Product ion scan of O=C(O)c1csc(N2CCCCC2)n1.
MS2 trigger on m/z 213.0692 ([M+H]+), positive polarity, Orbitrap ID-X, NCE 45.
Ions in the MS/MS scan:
> 30 %: 69.0697, 84.0806, 96.0806, 167.0636, 213.0690. 5–30 %: 55.0541, 56.0494, 79.0540, 83.9901, 126.0370, 134.0837, 195.0586.
